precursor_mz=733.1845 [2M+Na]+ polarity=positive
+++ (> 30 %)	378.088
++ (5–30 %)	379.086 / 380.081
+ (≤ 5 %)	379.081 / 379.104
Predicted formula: C18H17N3O3S. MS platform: Bruker timsTOF Pro 2. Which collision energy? 20 eV. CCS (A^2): 267.1.
